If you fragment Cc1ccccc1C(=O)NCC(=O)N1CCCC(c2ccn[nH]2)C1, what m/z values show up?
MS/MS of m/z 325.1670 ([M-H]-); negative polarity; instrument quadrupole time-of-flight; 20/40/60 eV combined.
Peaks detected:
325.1674	999	C18H21N4O2-
150.1031	752	C8H12N3-
191.0828	428	C10H11N2O2-
174.0560	346	C10H8NO2-
81.0460	114	C4H5N2-
121.0763	56	C7H9N2-
148.0876	49	C8H10N3-
130.0654	35	C9H8N-
133.0767	32	C8H9N2-
106.0536	22	C6H6N2-
CCS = 175.6
